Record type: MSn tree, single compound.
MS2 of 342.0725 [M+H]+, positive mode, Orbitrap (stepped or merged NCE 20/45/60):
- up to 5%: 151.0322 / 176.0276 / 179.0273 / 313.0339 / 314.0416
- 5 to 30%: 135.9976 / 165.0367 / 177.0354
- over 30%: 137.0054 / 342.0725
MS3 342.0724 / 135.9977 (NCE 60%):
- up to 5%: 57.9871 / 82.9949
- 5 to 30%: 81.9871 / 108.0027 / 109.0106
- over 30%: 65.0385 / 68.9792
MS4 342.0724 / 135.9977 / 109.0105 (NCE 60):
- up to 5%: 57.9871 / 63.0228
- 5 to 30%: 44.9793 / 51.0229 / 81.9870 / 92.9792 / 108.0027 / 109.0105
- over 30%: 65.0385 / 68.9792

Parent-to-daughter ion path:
C17H16N3OS2+, minus C10H12N3S gives C7H4OS+
1. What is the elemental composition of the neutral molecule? C17H15N3OS2
2. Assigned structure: CCSc1ccc(C(=O)Nc2nc(-c3cccnc3)cs2)cc1
